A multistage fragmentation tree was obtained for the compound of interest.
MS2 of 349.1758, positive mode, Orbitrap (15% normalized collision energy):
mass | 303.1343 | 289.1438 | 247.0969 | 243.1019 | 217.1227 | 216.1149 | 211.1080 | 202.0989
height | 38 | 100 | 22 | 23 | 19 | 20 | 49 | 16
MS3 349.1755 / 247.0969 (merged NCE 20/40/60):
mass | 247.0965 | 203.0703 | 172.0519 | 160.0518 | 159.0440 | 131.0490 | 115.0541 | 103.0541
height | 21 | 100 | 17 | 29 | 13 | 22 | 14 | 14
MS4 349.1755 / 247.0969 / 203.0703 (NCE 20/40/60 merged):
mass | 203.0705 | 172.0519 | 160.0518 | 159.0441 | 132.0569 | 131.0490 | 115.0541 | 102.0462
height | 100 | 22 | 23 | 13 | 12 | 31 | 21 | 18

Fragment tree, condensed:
C18H25N2O5+, minus C4H10N2O gives C14H15O4+, minus C2H4O gives C12H11O3+
Question: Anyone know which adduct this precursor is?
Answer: [M+H]+
Question: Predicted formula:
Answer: C18H24N2O5
Question: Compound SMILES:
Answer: CCCC1=C(C(=O)OCC)C(c2cccc(OC)c2OC)NC(=O)N1
